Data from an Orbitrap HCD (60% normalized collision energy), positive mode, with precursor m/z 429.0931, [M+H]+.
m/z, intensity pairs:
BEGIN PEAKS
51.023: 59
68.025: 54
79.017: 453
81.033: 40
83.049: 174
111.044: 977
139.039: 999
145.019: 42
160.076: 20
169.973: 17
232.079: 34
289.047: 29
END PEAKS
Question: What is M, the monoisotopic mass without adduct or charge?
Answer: 428.0864
Question: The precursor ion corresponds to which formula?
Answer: C21H21N2O4S2+
Question: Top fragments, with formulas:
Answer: 139.039 C7H7O3+; 111.044 C6H7O2+; 83.049 C5H7O+; 79.017 C5H3O+; 51.023 C4H3+
Question: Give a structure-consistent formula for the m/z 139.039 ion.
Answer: C7H7O3+
Question: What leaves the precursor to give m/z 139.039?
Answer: C14H14N2OS2
Question: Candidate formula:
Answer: C21H20N2O4S2
Question: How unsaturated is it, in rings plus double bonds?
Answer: 13
Question: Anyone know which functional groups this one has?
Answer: ester, methoxy, thioether, benzene ring, furan, pyrimidine
Question: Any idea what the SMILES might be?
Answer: COC(=O)c1ccc(CSc2nc3c(c(=O)n2-c2cc(C)cc(C)c2)SCC3)o1
